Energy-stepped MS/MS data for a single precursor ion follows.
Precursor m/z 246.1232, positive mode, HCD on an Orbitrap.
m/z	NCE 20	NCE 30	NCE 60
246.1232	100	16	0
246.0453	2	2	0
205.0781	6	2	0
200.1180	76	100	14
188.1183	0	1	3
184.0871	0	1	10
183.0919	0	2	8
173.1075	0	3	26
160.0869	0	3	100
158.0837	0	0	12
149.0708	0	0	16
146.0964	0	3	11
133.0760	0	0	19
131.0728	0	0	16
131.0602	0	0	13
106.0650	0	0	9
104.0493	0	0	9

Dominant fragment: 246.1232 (C13H16N3O2+) at low energy, 160.0869 (C9H10N3+) at high energy.
{"adduct": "[M+H]+", "fragments": "200.1180 C12H14N3+, 184.0871 C11H10N3+, 160.0869 C9H10N3+, 158.0837 C10H10N2+, 131.0602 C8H7N2+", "formula": "C13H15N3O2", "smiles": "Cc1cc(C)c2c(C3CC3)nn(CC(=O)O)c2n1"}
